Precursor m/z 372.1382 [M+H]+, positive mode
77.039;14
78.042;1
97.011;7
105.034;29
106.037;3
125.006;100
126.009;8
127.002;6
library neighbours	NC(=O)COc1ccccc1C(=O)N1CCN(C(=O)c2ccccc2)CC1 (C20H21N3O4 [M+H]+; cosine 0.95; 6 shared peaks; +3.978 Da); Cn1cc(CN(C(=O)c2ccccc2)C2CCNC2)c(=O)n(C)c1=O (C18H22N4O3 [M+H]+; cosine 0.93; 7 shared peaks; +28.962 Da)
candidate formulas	C13H27Cl2N5OS (-1.1 ppm), C19H21N3O3S (+1.5 ppm), C16H23Cl2N5O (+8.0 ppm), C15H25Cl2F2N3O (-9.0 ppm), C18H20F3NO4 (-9.5 ppm); 94 CHNOPSFCl formulas within 10 ppm
formula	C19H21N3O3S
diagnostic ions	105.034 = benzoyl; 77.039 = phenyl
rdbe	11
groups	amide, benzene ring, piperazine, thiophene
smiles	Cc1ccc(C(=O)NCC(=O)N2CCN(C(=O)c3ccccc3)CC2)s1
instrument	Bruker timsTOF Pro 2
collision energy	60 eV
ccs	181.7
